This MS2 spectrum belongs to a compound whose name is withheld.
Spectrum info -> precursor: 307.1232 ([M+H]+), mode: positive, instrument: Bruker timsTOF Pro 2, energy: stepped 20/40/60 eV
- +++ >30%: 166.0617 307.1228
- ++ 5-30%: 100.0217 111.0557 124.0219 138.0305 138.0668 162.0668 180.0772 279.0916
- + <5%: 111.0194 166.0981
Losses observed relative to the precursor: C2H4 (ethylene) to 279.0916. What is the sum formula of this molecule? C14H18N4O2S. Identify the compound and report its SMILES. CCOc1cc(N2CCOC(c3nc(C)cs3)C2)ncn1.
